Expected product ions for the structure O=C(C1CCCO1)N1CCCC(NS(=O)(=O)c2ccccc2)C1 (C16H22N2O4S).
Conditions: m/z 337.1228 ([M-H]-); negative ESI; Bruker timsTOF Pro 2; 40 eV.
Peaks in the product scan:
92.0501 12 C6H6N-
141.0007 18
156.0118 100
237.0723 7 C11H13N2O2S-
239.0779 53
239.0860 88
337.1194 58
Collision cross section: 178.2
